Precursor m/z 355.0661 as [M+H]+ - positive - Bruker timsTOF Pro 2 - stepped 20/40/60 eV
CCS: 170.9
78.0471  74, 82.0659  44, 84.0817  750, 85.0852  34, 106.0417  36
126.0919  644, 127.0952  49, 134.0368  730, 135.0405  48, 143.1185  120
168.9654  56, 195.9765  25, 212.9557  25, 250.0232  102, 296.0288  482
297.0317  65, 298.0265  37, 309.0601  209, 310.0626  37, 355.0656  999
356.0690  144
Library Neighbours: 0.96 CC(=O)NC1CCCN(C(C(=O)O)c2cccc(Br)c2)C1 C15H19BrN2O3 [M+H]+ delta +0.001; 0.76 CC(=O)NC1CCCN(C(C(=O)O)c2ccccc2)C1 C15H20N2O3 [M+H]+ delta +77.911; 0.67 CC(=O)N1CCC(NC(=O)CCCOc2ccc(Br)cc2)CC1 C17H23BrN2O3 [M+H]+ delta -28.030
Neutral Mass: 354.0579
Formula: C15H19BrN2O3
Diagnostic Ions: 84.0817 = tetrahydropyridinium (piperidine type)
Groups: carboxylic acid, amide, tertiary amine, benzene ring, piperidine, aryl bromide
Smiles: Brc1ccccc1C(C(=O)O)N1CCCC(NC(C)=O)C1
